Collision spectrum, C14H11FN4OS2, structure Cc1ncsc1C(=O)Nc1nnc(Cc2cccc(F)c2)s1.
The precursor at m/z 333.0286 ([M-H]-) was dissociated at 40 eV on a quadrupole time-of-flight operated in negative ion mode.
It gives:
| MZ | Height |
| :--- | :--- |
| 70.9954 | 6 |
| 98.0064 | 14 |
| 166.0080 | 100 |
